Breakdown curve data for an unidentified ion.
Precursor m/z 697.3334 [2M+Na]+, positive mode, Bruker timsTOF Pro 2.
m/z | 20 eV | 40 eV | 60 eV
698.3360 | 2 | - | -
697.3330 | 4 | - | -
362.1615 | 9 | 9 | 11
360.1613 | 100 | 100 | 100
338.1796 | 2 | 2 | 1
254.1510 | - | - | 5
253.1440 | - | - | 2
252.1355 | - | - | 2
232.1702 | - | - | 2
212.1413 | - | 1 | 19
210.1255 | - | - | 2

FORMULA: C18H27NO3S
SMILES: Cc1ccc(C)c(C2CCN(C(=O)CS(=O)(=O)C(C)C)CC2)c1
